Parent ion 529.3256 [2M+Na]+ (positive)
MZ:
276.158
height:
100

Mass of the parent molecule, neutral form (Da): 253.1678
From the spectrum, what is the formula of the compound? C14H23NO3
Assign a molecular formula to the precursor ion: C28H46N2NaO6+
Instrument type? Bruker timsTOF Pro 2
Collision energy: stepped 20/40/60 eV
Collision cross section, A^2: 230.0
